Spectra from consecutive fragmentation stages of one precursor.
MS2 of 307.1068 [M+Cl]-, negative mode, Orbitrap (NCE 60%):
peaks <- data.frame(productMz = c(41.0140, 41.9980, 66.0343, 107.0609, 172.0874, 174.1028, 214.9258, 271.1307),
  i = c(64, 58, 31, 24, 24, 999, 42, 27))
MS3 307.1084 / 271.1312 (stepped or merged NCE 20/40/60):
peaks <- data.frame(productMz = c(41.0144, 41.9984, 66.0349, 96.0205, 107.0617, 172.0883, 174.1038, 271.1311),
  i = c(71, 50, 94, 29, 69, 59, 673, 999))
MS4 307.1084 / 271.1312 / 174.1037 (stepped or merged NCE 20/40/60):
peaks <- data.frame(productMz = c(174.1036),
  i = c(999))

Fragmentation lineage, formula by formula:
C13H16ClN6O-, minus ClH gives C13H15N6O-, minus C3H3N3O gives C10H12N3-
formula	C13H16N6O
smiles	C(Nc1nc(C2CC2)nc2c1CCC2)c1n[nH]c(=O)[nH]1
